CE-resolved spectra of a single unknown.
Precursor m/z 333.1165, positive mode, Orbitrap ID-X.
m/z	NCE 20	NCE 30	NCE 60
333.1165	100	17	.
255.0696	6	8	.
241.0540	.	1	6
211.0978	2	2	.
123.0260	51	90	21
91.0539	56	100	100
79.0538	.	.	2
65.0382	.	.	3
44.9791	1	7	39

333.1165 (C19H17N4S+) dominates at low energy and 91.0539 (C7H7+) at high energy.
adduct: [M+H]+
formula: C19H16N4S
smiles: Cn1nc(-c2ccccc2)c2c(=S)n(Cc3ccccc3)ncc21
